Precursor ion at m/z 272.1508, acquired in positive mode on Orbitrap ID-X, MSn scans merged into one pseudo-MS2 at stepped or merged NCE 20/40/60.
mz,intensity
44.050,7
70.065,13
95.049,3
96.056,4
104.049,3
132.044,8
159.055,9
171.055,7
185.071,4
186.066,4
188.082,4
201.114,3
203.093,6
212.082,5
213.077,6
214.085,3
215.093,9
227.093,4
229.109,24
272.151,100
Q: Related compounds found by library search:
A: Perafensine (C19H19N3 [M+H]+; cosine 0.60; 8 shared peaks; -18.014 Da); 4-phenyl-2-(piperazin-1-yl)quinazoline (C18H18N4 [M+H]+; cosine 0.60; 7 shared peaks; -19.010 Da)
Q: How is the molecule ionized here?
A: [M+H]+
Q: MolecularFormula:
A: C14H17N5O
Q: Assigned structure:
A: Nc1nnc(-c2ccccc2O)cc1N1CCNCC1
Q: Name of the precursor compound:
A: SMARCA-BD ligand 1 for Protac
